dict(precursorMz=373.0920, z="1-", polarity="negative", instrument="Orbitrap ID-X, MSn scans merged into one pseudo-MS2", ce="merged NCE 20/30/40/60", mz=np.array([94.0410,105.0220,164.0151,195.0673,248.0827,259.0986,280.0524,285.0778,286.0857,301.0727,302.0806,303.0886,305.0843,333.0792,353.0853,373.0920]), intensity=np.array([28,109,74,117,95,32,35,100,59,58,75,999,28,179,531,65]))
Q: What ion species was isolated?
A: [M-H]-
Q: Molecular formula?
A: C18H13F3N4O2
Q: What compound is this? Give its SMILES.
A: O=C(Nc1ccc(OC(F)F)cc1F)c1cccc(Nc2ncccn2)c1
